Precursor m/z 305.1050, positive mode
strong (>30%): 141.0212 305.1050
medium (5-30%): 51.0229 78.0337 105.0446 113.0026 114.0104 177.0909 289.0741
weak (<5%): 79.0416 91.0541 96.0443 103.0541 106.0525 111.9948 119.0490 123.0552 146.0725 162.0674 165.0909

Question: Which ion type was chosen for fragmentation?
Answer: [M+H]+
Question: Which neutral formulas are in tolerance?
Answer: C16H17ClN2O2 (-0.4 ppm), C9H16F4N4OS (-1.2 ppm), C10H21FO7S (-4.9 ppm); 24 CHNOPSFCl formulas within 5 ppm
Question: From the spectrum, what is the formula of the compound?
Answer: C16H17ClN2O2
Question: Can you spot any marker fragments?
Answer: 91.0541 = benzyl/tropylium
Question: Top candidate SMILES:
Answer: COc1cc2c(cc1OC)CN(c1ccncc1Cl)CC2
Question: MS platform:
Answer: Orbitrap ID-X, MSn scans merged into one pseudo-MS2
Question: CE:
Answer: stepped or merged NCE 20/40/45/60
